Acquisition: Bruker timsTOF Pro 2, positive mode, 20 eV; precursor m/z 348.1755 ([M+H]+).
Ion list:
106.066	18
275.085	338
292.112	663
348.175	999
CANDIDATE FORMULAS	C15H26FN3O3S (+1.0 ppm), C18H25N3O2S (+4.3 ppm), C15H29ClF3NS (+6.0 ppm), C13H25F4N3OS (+8.0 ppm), C10H24ClF2N7O2 (+9.8 ppm); 48 CHNOPSFCl formulas within 10 ppm
FORMULA	C18H25N3O2S
SMILES	Cc1cccnc1CNCc1ccccc1S(=O)(=O)NC(C)(C)C
NAME	N-tert-butyl-2-({[(3-methylpyridin-2-yl)methyl]amino}methyl)benzene-1-sulfonamide
